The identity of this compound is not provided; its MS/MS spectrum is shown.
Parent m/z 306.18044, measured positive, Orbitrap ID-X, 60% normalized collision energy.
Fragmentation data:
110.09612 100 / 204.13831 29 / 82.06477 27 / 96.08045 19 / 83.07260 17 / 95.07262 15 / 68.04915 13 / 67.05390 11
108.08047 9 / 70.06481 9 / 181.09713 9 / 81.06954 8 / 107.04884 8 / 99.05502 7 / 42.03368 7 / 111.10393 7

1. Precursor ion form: [M+H]+
2. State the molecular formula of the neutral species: C16H23N3O3
3. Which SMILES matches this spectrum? CNC(=O)NC(=O)CN1CCC(COc2ccccc2)CC1
